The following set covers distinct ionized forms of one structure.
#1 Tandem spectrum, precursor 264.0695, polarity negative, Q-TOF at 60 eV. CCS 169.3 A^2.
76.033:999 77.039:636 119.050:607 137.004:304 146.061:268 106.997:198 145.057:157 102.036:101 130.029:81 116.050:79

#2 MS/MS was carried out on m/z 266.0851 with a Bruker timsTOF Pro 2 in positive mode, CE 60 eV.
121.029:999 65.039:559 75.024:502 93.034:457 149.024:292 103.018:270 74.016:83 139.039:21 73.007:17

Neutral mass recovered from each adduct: 265.0768 from 264.0695 as [M-H]-, 265.0778 from 266.0851 as [M+H]+.
Q: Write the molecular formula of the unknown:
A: C13H15NO3S
Q: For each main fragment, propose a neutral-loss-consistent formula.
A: from the [M+H]+ precursor, 149.024 C8H5O3+; 121.029 C7H5O2+; 93.034 C6H5O+; 75.024 C6H3+; 65.039 C5H5+
Q: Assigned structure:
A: O=C(O)c1ccc(C(=O)N2CCCSCC2)cc1
